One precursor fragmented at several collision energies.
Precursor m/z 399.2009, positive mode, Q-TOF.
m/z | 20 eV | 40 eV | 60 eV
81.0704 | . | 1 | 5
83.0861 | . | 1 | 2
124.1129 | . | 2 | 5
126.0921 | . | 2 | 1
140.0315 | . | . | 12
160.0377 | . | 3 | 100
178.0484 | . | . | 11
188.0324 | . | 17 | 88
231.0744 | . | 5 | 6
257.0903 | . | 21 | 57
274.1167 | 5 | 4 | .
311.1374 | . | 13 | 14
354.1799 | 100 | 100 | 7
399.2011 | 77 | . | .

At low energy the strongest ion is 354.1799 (C18H23F3N3O+), but at high energy 160.0377 (C7H5F3N+) outgrows it.
The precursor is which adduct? [M+H]+. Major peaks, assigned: 354.1799 C18H23F3N3O+, 311.1374 C16H18F3N2O+, 257.0903 C12H12F3N2O+, 188.0324 C8H5F3NO+, 160.0377 C7H5F3N+. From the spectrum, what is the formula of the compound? C19H25F3N4O2. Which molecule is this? 1-{4-[2-methyl-5-(trifluoromethyl)pyridine-3-carbonyl]piperazin-1-yl}cyclohexane-1-carboxamide. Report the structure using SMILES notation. Cc1ncc(C(F)(F)F)cc1C(=O)N1CCN(C2(C(N)=O)CCCCC2)CC1.
